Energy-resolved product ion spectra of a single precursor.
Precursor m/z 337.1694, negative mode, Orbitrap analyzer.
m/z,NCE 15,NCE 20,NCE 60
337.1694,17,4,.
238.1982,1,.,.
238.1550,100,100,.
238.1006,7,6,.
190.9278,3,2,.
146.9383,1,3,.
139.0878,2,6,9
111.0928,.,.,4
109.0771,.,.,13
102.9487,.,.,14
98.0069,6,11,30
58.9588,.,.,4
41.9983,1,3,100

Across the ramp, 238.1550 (C12H20N3O2-) is the base peak at the low end and 41.9983 (CNO-) at the high end.
Adduct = [M-H]-
Fragments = 238.1550 C12H20N3O2-; 109.0771 C6H9N2-; 98.0069 C4H4NS-; 41.9983 CNO-
Formula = C16H26N4O2S
Smiles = CC(C)(C)NC(=O)N1CCC(CNC(=O)Nc2cccs2)CC1
